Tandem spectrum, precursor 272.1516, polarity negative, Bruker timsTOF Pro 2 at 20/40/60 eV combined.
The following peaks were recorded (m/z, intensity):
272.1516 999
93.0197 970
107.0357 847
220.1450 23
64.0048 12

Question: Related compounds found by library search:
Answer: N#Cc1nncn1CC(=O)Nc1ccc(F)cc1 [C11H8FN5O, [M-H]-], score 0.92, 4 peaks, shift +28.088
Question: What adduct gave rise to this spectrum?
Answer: [M-H]-
Question: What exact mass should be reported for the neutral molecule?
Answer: 273.1590
Question: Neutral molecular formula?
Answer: C14H19N5O
Question: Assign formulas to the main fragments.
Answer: 107.0357 C4H3N4-, 93.0197 C3HN4-
Question: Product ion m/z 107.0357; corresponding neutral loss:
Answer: C10H15NO
Question: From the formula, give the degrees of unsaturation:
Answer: 8
Question: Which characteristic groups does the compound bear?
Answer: amide; nitrile
Question: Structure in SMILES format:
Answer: N#Cc1ncn(CC(=O)NC2CC2C2CCCCC2)n1
